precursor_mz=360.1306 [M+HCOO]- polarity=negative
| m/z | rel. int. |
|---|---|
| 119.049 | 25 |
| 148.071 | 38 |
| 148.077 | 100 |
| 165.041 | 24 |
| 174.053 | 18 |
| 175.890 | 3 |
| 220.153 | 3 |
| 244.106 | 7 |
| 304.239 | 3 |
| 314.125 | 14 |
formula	C15H17N5O3
fragments	165.041 C6H5N4O2-, 148.077 C9H10NO-, 119.049 C8H7O-
rdbe	10
smiles	N1(C(=O)Nc2cnn(CC(N)=O)c2)CCc2ccc(O)cc2C1
name	N-[1-(carbamoylmethyl)-1H-pyrazol-4-yl]-7-hydroxy-1,2,3,4-tetrahydroisoquinoline-2-carboxamide
instrument	Bruker timsTOF Pro 2
collision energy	40 eV
ccs	262.1
